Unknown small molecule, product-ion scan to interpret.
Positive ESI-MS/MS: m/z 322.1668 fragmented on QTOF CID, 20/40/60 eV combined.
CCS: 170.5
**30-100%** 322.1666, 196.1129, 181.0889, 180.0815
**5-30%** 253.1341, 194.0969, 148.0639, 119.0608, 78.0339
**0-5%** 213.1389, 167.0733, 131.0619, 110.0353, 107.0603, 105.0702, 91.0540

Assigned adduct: [M+H]+. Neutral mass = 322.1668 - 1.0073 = 321.1595 Da.
Even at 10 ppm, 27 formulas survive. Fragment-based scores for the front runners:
C18H19N5O +1.8 ppm, 99%
C15H20FN5O2 -1.8 ppm, 85%
C10H23N7O3S +3.8 ppm, 85%
Final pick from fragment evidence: C18H19N5O, at +1.8 ppm, RDBE 12.
So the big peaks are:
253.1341 C16H17N2O+, loss of C2H3N3
196.1129 C14H14N+, loss of C4H6N4O
181.0889 C13H11N+, loss of C5H9N4O
180.0815 C13H10N+, loss of C5H10N4O
119.0608 C7H7N2+, loss of C11H13N3O
Structural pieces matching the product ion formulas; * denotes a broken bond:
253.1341 *CC(=O)NC(Cc1ccc(C)cc1)c1ccccn1
196.1129 *C(Cc1ccc(C)cc1)c1ccccn1
181.0889 *c1ccc(CC(*)c2ccccn2)cc1
180.0815 *c1ccc(CC(*)c2ccccn2)cc1
Confirmed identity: N-[2-(4-methylphenyl)-1-(pyridin-2-yl)ethyl]-2-(1H-1,2,4-triazol-1-yl)acetamide, C18H19N5O, Cc1ccc(CC(NC(=O)Cn2cncn2)c2ccccn2)cc1
